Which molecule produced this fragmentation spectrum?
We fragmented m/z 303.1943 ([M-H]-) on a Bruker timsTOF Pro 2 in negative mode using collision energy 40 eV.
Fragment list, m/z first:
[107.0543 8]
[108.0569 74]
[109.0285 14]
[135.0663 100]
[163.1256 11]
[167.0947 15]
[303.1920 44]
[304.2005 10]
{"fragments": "167.0947 C7H11N4O-, 163.1256 C10H15N2-, 108.0569 C5H6N3-", "formula": "C15H24N6O", "smiles": "COC1CN(Cc2cnn(CC(C)C)c2)CC1c1c[nH]nn1"}
